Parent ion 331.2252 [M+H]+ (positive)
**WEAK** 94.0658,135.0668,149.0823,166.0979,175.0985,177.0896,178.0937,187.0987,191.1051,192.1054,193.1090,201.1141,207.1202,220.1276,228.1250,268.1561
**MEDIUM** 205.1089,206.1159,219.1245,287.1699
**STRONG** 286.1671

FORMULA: C17H26N6O
NEUTRAL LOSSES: C2H7N (dimethylamine or ethylamine) to 286.1671
GROUPS: alcohol, tertiary amine, pyrrolidine, pyrimidine
SMILES: c1c(NCCn2cccc2)ncnc1N1CC(O)CC1CN(C)C
INSTRUMENT: Bruker timsTOF Pro 2
COLLISION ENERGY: 40 eV
CCS: 179.1
